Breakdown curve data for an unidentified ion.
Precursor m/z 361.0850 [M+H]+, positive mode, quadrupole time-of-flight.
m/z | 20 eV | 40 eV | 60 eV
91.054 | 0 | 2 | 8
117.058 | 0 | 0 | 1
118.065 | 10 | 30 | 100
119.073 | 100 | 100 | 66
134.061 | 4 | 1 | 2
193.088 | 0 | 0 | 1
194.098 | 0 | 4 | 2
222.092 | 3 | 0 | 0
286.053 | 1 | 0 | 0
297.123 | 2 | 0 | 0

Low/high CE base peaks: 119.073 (C8H9N+) / 118.065 (C8H8N+).
Formula	C17H16N2O5S
Smiles	NC(=O)COC(=O)c1cccc(S(=O)(=O)N2CCc3ccccc32)c1
